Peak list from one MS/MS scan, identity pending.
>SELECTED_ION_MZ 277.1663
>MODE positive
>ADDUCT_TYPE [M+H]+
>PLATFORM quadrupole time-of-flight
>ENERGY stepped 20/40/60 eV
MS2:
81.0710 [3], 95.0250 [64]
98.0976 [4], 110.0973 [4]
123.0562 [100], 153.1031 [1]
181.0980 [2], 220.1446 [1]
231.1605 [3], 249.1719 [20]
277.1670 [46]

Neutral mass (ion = [M+H]+): 277.1663 - 1.0073 = 276.1590 Da.
For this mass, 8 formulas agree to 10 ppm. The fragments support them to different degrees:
C14H20N4O2 +1.4 ppm, 100%
C11H21FN4O3 -2.7 ppm, 50%
C9H21ClN8 +4.5 ppm, 89%
C12H25N2O3P -4.5 ppm, 18%
The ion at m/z 249.1719 discriminates the candidates: C14H20N4O2 gives C13H21N4O+, while C9H21ClN8 offers no subformula.
The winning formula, C14H20N4O2, shows a +1.4 ppm deviation and RDBE 7.
With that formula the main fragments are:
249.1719 C13H21N4O+, loss of carbon monoxide (CO)
231.1605 C13H19N4+, loss of CH2O2
123.0562 C6H7N2O+, loss of C8H14N2O
110.0973 C7H12N+, loss of C7H9N3O2
98.0976 C6H12N+, loss of C8H9N3O2
95.0250 C4H3N2O+, loss of C10H18N2O
81.0710 C6H9+, loss of C8H12N4O2
Matched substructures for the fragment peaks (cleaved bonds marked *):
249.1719 *CN(C(=O)c1cnn(CC)c1)C1CCCCC1N*
123.0562 *C(=O)c1cnn(CC)c1
98.0976 *NC1CCCCC1*
95.0250 *C(=O)c1cnn(*)c1
Thus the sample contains 4-(1-ethyl-1H-pyrazole-4-carbonyl)-decahydroquinoxalin-2-one (C14H20N4O2), drawn as CCn1cc(C(=O)N2CC(=O)NC3CCCCC32)cn1.
